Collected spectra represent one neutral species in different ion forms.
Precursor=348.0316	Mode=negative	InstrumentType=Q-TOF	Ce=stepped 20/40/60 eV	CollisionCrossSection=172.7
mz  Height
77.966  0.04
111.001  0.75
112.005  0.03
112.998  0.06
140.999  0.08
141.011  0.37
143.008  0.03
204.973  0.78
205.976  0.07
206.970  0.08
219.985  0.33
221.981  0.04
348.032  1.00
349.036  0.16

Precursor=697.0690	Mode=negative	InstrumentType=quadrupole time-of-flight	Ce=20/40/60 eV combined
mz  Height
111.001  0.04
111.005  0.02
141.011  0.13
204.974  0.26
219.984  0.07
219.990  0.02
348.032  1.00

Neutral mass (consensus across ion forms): 349.0389 from 348.0316 as [M-H]-; 349.0381 from 697.0690 as [2M-H]-
Formula: C13H16ClNO6S
Fragments: from the [2M-H]- precursor, 348.032 C13H15ClNO6S-; 219.984 C7H7ClNO3S-; 141.011 C7H6ClO-; 111.001 C6H4Cl-
Smiles: COc1ccc(Cl)cc1S(=O)(=O)NC(C(=O)O)C1CCOC1
